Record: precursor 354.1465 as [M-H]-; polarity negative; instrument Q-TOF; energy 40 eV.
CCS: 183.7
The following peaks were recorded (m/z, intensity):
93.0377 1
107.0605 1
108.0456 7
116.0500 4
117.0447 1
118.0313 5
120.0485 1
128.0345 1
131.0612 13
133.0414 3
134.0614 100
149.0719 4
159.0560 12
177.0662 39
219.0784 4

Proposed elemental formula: C19H21N3O4
What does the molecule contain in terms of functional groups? amide; benzene ring; pyridine
Identify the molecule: 4-acetyl-N-[(4,6-dimethyl-2-oxo-1,2-dihydropyridin-3-yl)methyl]-3,4-dihydro-2H-1,4-benzoxazine-2-carboxamide
Proposed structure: CC(=O)N1CC(C(=O)NCc2c(C)cc(C)[nH]c2=O)Oc2ccccc21
